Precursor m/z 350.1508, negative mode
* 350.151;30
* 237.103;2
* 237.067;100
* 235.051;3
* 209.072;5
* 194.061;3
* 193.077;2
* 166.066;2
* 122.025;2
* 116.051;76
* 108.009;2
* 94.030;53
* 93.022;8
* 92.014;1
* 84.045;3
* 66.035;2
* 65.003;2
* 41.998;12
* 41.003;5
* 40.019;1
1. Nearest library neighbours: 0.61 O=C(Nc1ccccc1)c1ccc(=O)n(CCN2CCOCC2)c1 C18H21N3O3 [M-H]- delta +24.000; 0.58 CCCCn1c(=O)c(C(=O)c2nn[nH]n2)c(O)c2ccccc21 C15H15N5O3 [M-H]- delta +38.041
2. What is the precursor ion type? [M-H]-
3. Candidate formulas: C20H21N3O3 (-0.6 ppm), C8H21F4N9S (+1.1 ppm), C14H22N7O2P (+2.3 ppm), C9H23F2N5O7 (+4.3 ppm); 25 CHNOPSFCl formulas within 5 ppm
4. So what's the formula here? C20H21N3O3
5. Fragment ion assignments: 237.067 C14H9N2O2-, 116.051 C8H6N-, 94.030 C5H4NO-
6. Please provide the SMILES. O=C1CCCN1CCC1CN(C(=O)c2cc[nH]c(=O)c2)c2ccccc21
7. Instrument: Orbitrap ID-X, MSn scans merged into one pseudo-MS2
8. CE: stepped or merged NCE 20/40/60
